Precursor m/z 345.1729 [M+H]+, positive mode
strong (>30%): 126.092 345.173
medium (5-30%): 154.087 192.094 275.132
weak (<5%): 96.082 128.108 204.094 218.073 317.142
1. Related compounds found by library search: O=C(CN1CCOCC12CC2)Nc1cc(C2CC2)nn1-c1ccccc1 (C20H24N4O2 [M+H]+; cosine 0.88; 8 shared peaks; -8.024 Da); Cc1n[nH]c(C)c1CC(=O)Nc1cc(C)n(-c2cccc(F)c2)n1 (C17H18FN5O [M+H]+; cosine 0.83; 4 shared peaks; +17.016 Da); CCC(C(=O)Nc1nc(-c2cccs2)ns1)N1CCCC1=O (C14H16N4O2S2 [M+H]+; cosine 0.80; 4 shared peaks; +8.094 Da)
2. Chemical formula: C18H21FN4O2
3. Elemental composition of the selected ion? C18H22FN4O2+
4. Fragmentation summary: 275.132 C14H16FN4O+; 218.073 C11H9FN3O+; 192.094 C10H11FN3+; 154.087 C8H12NO2+; 126.092 C7H12NO+
5. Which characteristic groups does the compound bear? amide; tertiary amine; benzene ring; morpholine; pyrazole; aryl fluoride
6. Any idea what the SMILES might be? C1OCCN(CC(=O)Nc2cc(C)nn2-c2ccc(F)cc2)C12CC2
7. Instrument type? Bruker timsTOF Pro 2
8. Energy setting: 20 eV
9. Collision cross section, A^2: 179.4
